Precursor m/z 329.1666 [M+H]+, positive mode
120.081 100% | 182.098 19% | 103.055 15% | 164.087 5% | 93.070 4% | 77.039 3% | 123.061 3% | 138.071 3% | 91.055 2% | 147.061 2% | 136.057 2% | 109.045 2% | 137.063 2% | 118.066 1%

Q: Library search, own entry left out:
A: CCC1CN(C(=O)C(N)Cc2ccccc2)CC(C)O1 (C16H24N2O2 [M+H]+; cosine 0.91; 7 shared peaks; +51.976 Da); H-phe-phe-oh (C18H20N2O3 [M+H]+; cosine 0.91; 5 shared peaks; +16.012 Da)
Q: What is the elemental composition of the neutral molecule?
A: C19H21FN2O2
Q: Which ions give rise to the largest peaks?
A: 182.098 C10H13FNO+, 164.087 C10H11FN+, 120.081 C8H10N+, 103.055 C8H7+, 93.070 C7H9+
Q: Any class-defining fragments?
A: 120.081 = phenylalanine immonium; 91.055 = benzyl/tropylium; 77.039 = phenyl
Q: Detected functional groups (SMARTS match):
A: amide; primary amine; benzene ring; morpholine; aryl fluoride
Q: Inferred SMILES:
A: c1cc(F)cc(C2CN(C(=O)C(N)Cc3ccccc3)CCO2)c1
Q: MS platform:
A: Bruker timsTOF Pro 2
Q: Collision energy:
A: 40 eV
Q: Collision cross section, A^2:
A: 184.3
